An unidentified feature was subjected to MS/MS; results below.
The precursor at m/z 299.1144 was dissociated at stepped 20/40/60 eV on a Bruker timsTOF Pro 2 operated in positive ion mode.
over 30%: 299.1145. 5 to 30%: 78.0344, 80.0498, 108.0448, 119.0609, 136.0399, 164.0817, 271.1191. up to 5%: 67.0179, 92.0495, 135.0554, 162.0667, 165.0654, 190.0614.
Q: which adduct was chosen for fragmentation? [M+H]+
Identify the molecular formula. C15H14N4O3
Assigned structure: Cn1nc(-c2ccco2)cc1NC(=O)c1ccn(C)c(=O)c1
Title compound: N-[3-(furan-2-yl)-1-methyl-1H-pyrazol-5-yl]-1-methyl-2-oxo-1,2-dihydropyridine-4-carboxamide
